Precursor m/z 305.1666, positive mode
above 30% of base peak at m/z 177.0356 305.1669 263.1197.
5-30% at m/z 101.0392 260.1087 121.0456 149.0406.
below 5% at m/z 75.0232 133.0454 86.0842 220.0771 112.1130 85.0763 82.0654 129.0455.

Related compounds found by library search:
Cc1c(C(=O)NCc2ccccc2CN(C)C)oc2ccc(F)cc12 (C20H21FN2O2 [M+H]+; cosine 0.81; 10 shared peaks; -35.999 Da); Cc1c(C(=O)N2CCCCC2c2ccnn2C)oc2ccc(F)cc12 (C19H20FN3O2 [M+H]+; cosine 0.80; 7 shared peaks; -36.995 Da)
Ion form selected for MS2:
[M+H]+
Formula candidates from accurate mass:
C18H25O2P (+0.4 ppm), C17H21FN2O2 (+2.0 ppm), C15H26FO3P (-3.4 ppm), C14H25ClF4 (+4.1 ppm), C20H20N2O (+5.8 ppm); 23 CHNOPSFCl formulas within 10 ppm
Which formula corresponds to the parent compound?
C17H21FN2O2
Fragment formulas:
263.1197 C14H16FN2O2+, 260.1087 C15H15FNO2+, 177.0356 C10H6FO2+, 149.0406 C9H6FO+, 121.0456 C8H6F+
Double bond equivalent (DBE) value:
8
Groups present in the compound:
amide; tertiary amine; benzene ring; pyrrolidine; furan; aryl fluoride
What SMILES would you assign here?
Cc1c(C(=O)N2CC(C)C(N(C)C)C2)oc2c(F)cccc12
Instrument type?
Bruker timsTOF Pro 2
CE:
20/40/60 eV combined
CCS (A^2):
176.5
